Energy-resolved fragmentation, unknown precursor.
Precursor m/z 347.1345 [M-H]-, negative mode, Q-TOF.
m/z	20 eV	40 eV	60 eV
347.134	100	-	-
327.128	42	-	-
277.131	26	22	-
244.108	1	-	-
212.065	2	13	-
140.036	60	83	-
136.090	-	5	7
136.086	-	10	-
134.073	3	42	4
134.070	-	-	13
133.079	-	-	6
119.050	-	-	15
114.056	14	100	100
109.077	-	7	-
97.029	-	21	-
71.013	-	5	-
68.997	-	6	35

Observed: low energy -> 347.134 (C14H18F3N4O3-) base peak; high energy -> 114.056 (C5H8NO2-) base peak.
Q: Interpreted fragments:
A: 327.128 C14H17F2N4O3-; 277.131 C13H17N4O3-; 212.065 C9H8F2N3O-; 140.036 C6H6NO3-; 114.056 C5H8NO2-; 97.029 C5H5O2-; 68.997 CF3-
Q: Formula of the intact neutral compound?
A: C14H19F3N4O3
Q: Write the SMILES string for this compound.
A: Cc1nn(C)c(C)c1C(NC(=O)NC1CC(C(=O)O)C1)C(F)(F)F
